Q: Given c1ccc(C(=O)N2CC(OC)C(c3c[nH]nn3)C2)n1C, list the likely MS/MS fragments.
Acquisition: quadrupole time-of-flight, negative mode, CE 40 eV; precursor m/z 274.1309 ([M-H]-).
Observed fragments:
major [over 30%] at m/z 80.0498 [C5H6N-]	118.0402 [C6H4N3-]	123.0436	133.0399 [C7H5N2O-]	242.1044 [C12H12N5O-].
moderate [5 to 30%] at m/z 78.0346 [C5H4N-]	94.0404 [C4H4N3-]	105.0415	105.0447 [C6H5N2-]	106.0408 [C5H4N3-]	200.0837	215.0974.
